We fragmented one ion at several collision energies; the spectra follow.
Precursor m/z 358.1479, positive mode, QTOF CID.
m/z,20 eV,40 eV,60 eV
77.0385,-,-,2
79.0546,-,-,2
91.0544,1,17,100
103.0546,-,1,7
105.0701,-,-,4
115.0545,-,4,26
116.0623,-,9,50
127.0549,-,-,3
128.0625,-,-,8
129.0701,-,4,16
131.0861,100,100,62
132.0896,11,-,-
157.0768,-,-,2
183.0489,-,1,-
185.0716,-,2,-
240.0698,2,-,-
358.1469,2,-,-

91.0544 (C7H7+) becomes the base peak at high energy, while 131.0861 (C10H11+) holds that role at low energy.
- Ion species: [M+H]+
- What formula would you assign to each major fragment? 131.0861 C10H11+, 129.0701 C10H9+, 116.0623 C9H8+, 115.0545 C9H7+, 91.0544 C7H7+
- MolecularFormula: C20H23NO3S
- Please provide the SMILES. CCS(=O)(=O)c1cccc(CC(=O)NCc2ccc(C3CC3)cc2)c1
